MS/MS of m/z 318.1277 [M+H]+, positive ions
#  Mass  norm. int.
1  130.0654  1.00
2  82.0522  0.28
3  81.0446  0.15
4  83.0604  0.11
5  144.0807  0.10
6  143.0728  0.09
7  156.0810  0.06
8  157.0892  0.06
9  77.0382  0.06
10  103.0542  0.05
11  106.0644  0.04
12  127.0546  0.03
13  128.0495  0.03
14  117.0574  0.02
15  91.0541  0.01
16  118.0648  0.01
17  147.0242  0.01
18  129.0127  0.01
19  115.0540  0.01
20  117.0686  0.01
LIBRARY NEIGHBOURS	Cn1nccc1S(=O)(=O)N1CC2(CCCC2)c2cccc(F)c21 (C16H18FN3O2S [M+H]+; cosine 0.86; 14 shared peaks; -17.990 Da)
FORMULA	C16H19N3O2S
PRECURSOR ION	C16H20N3O2S+
FRAGMENTS	157.0892 C11H11N+, 156.0810 C11H10N+, 144.0807 C10H10N+, 143.0728 C10H9N+, 130.0654 C9H8N+, 83.0604 C4H7N2+, 82.0522 C4H6N2+, 81.0446 C4H5N2+
SMILES	c1c(S(=O)(=O)N2CC3(CCCC3)c3ccccc32)cnn1C
INSTRUMENT	Bruker timsTOF Pro 2
COLLISION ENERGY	60 eV
CCS	176.0
